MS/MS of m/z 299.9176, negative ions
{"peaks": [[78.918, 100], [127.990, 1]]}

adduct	[M-H]-
formula	C9H5BrClN3O2
class	Pyrazolylpyridines
smiles	O=C(O)c1cc(Br)nn1-c1ncccc1Cl
instrument	Orbitrap ID-X
collision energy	NCE 60
